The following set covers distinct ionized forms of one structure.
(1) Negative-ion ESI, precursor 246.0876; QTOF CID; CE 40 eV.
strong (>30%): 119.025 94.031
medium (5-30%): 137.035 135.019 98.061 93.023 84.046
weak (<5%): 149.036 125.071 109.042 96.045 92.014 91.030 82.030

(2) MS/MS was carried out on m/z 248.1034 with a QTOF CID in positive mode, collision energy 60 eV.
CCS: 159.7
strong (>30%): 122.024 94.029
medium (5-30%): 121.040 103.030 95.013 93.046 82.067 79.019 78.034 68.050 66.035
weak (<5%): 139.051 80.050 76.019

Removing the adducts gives 247.0949 from 246.0876 as [M-H]-, 247.0961 from 248.1034 as [M+H]+.
What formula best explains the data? C12H13N3O3
Which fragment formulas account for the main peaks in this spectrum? from the [M-H]- precursor, 137.035 C6H5N2O2-; 135.019 C6H3N2O2-; 119.025 C6H3N2O-; 94.031 C5H4NO-; 84.046 C4H6NO-
Translate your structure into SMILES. n1oc(C)c(CNC(=O)c2ccc(O)nc2)c1C
